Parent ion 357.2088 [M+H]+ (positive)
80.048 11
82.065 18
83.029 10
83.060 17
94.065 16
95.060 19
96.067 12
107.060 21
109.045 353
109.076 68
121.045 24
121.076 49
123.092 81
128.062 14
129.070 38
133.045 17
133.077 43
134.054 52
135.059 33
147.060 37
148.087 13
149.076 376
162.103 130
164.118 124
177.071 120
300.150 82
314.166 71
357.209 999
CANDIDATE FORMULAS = C20H25FN4O (+0.8 ppm), C22H29ClN2 (-1.1 ppm), C18H30FN2O2P (-3.8 ppm), C16H31ClF2N2O2 (-7.5 ppm), C14H32N2O6S (+9.6 ppm); 44 CHNOPSFCl formulas within 10 ppm
FORMULA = C20H25FN4O
FRAGMENTS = 162.103 C9H12N3+, 149.076 C10H10F+, 109.045 C7H6F+
SMILES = CN1CC(NC(=O)C2(Cc3ccccc3F)CC2)C(c2cncn2C)C1
INSTRUMENT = Bruker timsTOF Pro 2
COLLISION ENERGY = 20/40/60 eV combined
CCS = 184.9
